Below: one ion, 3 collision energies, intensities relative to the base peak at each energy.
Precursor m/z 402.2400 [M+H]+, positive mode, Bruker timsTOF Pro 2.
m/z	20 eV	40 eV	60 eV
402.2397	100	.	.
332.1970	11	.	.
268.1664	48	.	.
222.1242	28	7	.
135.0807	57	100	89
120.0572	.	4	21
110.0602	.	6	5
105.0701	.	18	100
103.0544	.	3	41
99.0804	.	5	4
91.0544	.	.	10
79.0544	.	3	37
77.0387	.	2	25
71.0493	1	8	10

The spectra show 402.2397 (C22H32N3O4+) as the strongest signal at low energy, with 105.0701 (C8H9+) taking its place at high energy.
1. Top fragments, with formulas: 332.1970 C18H26N3O3+, 268.1664 C13H22N3O3+, 222.1242 C11H16N3O2+, 135.0807 C9H11O+, 105.0701 C8H9+, 103.0544 C8H7+, 79.0544 C6H7+, 77.0387 C6H5+
2. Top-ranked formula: C22H31N3O4
3. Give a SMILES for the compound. CCOC1(c2nc(C3CCCO3)no2)CCN(C(C)c2cccc(OC)c2)CC1
